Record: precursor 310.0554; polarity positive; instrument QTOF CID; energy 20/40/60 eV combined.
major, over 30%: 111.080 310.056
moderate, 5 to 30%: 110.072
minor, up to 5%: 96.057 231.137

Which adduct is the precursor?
[M+H]+
Neutral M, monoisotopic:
309.0477
What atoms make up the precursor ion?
C13H17BrN3O+
Which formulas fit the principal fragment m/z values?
231.137 C13H17N3O+, 110.072 C5H8N3+
Q: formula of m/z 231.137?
C13H17N3O+
In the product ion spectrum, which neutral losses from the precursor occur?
Br (a bromine radical) to 231.137
What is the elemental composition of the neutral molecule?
C13H16BrN3O
Q: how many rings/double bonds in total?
7
Which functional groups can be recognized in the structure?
benzene ring; aryl bromide
Predicted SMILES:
Cc1cc(OCc2nnc(C)n2C)cc(C)c1Br
Assigned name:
3-[(4-bromo-3,5-dimethylphenoxy)methyl]-4,5-dimethyl-4H-1,2,4-triazole
